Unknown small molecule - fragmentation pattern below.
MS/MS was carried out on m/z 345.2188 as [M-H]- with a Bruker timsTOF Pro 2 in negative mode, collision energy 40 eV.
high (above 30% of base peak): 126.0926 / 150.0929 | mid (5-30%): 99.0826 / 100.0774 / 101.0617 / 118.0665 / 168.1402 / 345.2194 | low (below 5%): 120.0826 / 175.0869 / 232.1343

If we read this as [M-H]-, the neutral should be 345.2188 + 1.0073 = 346.2261 Da.
We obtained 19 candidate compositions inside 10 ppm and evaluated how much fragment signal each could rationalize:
C20H30N2O3 +1.3 ppm, 100%
C14H31N6O2P +4.2 ppm, 100%
C13H27FN8O2 +5.7 ppm, 100%
Tied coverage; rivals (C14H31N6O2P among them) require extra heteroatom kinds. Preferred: C20H30N2O3, +1.3 ppm, RDBE 7.
Product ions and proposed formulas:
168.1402 C10H18NO-, loss of C10H11NO2
150.0929 C9H12NO-, loss of C11H17NO2
126.0926 C7H12NO-, loss of C13H17NO2
118.0665 C8H8N-, loss of C12H21NO3
100.0774 C5H10NO-, loss of C15H19NO2
99.0826 C6H11O-, loss of C14H18N2O2
These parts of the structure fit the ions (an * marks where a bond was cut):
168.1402 *C1CCCN(C(=O)C(C)(C)C)C1
150.0929 *Nc1cccc(C(C)OC)c1
118.0665 *Nc1cccc(C(*)C)c1
100.0774 *N(*)C(=O)C(C)(C)C
So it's c1ccc(C(C)OC)cc1NC(=O)C1CCCN(C(=O)C(C)(C)C)C1, which fits C20H30N2O3.
